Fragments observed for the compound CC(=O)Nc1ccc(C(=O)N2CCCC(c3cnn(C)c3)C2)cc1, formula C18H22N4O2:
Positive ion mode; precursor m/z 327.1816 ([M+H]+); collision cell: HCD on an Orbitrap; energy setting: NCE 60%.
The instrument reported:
peak(92.049, 0.03) (C6H6N+)
peak(95.060, 0.04) (C5H7N2+)
peak(120.044, 1.00) (C7H6NO+)
peak(121.028, 0.18)
peak(162.055, 0.21) (C9H8NO2+)
